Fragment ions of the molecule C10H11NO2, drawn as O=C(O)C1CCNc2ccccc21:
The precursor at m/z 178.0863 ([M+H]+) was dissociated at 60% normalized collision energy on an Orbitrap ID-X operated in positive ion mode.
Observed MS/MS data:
peak_mz	Int.
132.080	999
117.057	898
115.054	310
105.069	179
130.065	157
131.073	99
79.054	56
106.065	55
95.049	55
91.054	39
133.064	36
103.054	33
